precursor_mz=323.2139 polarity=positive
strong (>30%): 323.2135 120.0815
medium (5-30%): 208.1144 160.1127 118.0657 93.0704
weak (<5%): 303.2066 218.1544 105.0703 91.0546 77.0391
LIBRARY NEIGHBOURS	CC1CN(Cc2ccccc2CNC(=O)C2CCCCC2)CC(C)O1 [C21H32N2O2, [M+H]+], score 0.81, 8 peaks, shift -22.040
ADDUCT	[M+H]+
FORMULA	C18H27FN2O2
SMILES	c1cccc(CNC(=O)C(C)(C)F)c1CN1CC(C)OC(C)C1
INSTRUMENT	Bruker timsTOF Pro 2
COLLISION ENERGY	20/40/60 eV combined
CCS	174.8
